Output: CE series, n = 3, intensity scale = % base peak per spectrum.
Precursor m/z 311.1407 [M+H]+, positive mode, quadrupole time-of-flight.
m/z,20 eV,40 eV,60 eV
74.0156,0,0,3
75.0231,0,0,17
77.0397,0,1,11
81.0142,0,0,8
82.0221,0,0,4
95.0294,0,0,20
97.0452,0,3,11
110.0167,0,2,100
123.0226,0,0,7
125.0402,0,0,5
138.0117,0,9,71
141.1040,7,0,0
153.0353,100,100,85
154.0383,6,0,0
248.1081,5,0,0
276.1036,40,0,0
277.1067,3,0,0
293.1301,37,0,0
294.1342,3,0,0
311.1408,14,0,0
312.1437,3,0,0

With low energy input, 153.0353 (C8H6FO2+) is the prominent product ion; with high energy input, 110.0167 (C6H3FO+) is.
Can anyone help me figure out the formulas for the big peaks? 293.1301 C15H18FN2O3+, 276.1036 C15H15FNO3+, 153.0353 C8H6FO2+, 138.0117 C7H3FO2+, 110.0167 C6H3FO+, 97.0452 C6H6F+, 95.0294 C6H4F+, 75.0231 C6H3+
Top-ranked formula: C15H19FN2O4
Molecular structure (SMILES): COc1cccc(F)c1C(=O)N1CCCC(O)(CC(N)=O)C1
